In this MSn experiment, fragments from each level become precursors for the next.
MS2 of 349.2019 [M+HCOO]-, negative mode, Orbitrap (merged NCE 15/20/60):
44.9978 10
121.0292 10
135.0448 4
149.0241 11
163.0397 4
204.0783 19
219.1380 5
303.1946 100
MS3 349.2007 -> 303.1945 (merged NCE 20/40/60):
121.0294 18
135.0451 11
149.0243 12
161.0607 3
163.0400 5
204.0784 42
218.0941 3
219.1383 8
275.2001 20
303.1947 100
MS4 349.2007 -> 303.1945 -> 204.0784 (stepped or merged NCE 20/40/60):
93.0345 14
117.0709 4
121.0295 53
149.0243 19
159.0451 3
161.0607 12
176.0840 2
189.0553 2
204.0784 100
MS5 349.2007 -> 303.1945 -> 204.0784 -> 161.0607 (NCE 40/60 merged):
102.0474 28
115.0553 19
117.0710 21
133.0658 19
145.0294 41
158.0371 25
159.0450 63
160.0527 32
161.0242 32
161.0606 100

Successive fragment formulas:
C20H29O5- -(CH2O2)-> C19H27O3- -(C7H15)-> C12H12O3- -(C2H3O)-> C10H9O2-
Molecular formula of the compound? C19H28O3
Class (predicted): Lipids and lipid-like molecules > Prenol lipids > Quinone and hydroquinone lipids
Which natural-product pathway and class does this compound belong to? Polyketides; Aromatic polyketides
Compound: Flavoglaucin
Which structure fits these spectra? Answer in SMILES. CCCCCCCc1c(O)cc(CC=C(C)C)c(O)c1C=O
What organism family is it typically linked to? Trichocomaceae
